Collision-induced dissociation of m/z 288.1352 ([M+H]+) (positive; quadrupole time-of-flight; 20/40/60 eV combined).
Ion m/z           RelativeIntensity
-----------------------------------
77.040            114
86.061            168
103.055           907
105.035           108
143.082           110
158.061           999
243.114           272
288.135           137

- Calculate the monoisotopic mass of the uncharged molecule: 287.1270
- Formulas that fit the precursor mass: C14H22ClNO3 (-3.1 ppm), C15H17N3O3 (+3.2 ppm), C9H18N7O2P (+6.8 ppm), C10H23F2N3S2 (-7.7 ppm); 27 CHNOPSFCl formulas within 10 ppm
- Which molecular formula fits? C15H17N3O3
- Informative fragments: 77.040 = phenyl
- What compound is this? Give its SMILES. c1nc(CN2CC(O)CC2C(N)=O)oc1-c1ccccc1
